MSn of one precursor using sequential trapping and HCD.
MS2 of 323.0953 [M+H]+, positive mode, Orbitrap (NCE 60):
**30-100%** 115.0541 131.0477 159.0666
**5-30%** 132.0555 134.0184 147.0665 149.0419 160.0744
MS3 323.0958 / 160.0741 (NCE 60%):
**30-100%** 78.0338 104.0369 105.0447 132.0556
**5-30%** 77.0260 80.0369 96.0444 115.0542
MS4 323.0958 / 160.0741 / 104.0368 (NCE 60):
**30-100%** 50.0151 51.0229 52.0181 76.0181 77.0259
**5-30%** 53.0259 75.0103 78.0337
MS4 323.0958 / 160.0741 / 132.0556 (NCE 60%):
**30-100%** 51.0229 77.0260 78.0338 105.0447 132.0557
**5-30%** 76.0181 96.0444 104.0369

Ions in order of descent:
C17H15N4OS+, minus C9H7OS gives C8H8N4+, minus C2H4N2 gives C6H4N2+
C17H15N4OS+, minus C9H7OS gives C8H8N4+, minus CH2N gives C7H6N3+
Q: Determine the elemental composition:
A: C17H14N4OS
Q: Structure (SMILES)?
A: c1coc(C(CNc2ncnc3ncccc23)c2ccsc2)c1
